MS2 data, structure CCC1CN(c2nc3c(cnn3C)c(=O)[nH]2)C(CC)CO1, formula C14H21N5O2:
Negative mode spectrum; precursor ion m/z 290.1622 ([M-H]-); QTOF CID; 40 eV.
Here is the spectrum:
INTENSE: 218.105, 188.057, 178.074, 165.042, 164.058, 95.063. MODERATE: 149.046. FAINT: 122.037.
Ion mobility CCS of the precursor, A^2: 174.9
